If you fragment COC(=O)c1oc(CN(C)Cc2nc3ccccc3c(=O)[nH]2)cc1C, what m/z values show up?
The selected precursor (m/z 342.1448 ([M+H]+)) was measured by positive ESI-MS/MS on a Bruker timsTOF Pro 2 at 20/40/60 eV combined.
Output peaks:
30-100%: 153.0553 [C8H9O3+] | 5-30%: 93.0337 [C6H5O+]	97.0650 [C6H9O+]	125.0601 [C7H9O2+]	342.1452 [C18H20N3O4+] | 0-5%: 65.0389 [C5H5+]	82.0416
Ion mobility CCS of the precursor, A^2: 176.2
